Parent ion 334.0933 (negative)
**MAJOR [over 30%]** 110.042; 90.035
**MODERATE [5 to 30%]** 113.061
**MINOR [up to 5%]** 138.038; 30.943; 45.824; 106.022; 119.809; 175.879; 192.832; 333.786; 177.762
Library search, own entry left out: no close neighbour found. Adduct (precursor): [M-H]-. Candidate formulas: C14H19F2NO4S (+0.9 ppm), C14H17ClF3N3O (-1.9 ppm), C9H22FN3O5S2 (+6.2 ppm), C11H19Cl2N7O (-6.7 ppm), C14H20ClF2N3S (-8.6 ppm); 69 CHNOPSFCl formulas within 10 ppm. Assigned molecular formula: C14H19F2NO4S. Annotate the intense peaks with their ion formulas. 113.061 C6H9O2-. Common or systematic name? 1-(2,6-difluorophenyl)-N-{[4-(hydroxymethyl)oxan-4-yl]methyl}methanesulfonamide. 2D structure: O=S(=O)(Cc1c(F)cccc1F)NCC1(CO)CCOCC1. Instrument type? Bruker timsTOF Pro 2. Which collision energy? 60 eV. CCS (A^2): 180.1.
